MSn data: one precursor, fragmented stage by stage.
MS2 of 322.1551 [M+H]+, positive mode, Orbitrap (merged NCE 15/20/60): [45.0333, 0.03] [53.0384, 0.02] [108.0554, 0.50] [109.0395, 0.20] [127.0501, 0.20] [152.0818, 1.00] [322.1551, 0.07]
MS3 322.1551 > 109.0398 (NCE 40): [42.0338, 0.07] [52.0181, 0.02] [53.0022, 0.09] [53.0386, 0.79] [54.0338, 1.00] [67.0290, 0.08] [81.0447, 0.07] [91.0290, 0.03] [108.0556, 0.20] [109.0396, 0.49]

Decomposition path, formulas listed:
C19H20N3O2+ -(C14H15NO)-> C5H5N2O+
Neutral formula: C19H19N3O2. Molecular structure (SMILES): Cc1cc(C(=O)NCCOc2ccccc2-c2ccccc2)n[nH]1.
